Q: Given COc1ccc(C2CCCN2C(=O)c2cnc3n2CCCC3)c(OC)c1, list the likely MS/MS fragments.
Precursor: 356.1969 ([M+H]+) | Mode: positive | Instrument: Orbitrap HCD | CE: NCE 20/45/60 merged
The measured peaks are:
peaks = [(81.0445, 4, "C4H5N2+"), (82.0649, 5, "C5H8N+"), (122.0837, 28, "C7H10N2+"), (123.0915, 16, "C7H11N2+"), (135.0916, 4), (136.0995, 19), (149.0709, 64, "C8H9N2O+"), (149.1072, 4), (164.0819, 12, "C8H10N3O+"), (166.0976, 9, "C8H12N3O+"), (167.0816, 8), (175.0756, 18, "C11H11O2+"), (176.0833, 5, "C11H12O2+"), (178.0977, 8, "C9H12N3O+"), (191.1068, 4, "C12H15O2+"), (356.1970, 100, "C20H26N3O3+")]
